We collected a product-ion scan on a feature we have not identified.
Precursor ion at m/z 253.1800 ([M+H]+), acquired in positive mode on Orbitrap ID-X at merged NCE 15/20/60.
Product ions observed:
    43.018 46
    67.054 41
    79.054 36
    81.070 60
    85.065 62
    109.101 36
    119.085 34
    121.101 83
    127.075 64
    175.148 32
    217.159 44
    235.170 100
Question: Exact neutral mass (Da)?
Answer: 252.1725
Question: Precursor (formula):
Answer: C15H25O3+
Question: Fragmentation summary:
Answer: 235.170 C15H23O2+; 127.075 C7H11O2+; 121.101 C9H13+; 85.065 C5H9O+; 81.070 C6H9+
Question: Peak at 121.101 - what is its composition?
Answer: C9H13+
Question: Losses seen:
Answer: H2O (water) to 235.170
Question: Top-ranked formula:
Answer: C15H24O3
Question: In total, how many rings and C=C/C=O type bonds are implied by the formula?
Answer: 4
Question: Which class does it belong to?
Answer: Fatty Acyls / Fatty acids and conjugates
Question: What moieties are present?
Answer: carboxylic acid; ketone
Question: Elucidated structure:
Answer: C=C(C=CC(CCC(=O)O)C(C)C)CCC(C)=O
Question: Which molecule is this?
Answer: (4S)-7-methylidene-10-oxo-4-(propan-2-yl)undec-5-enoic acid
